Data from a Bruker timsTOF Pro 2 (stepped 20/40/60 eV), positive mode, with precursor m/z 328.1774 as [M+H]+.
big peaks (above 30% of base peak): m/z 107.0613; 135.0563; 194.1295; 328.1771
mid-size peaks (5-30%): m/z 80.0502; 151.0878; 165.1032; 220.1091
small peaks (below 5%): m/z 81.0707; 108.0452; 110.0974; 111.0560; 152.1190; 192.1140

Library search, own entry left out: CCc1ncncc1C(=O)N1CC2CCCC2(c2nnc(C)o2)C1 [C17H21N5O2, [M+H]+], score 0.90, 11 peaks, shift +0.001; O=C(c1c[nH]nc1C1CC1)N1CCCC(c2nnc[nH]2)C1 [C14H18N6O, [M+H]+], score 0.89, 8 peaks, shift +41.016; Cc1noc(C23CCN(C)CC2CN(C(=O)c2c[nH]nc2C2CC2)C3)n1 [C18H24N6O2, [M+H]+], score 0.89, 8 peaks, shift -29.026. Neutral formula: C17H21N5O2. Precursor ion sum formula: C17H22N5O2+. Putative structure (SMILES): Cc1nnc(C23CCCC2CN(C(=O)c2c[nH]nc2C2CC2)C3)o1.
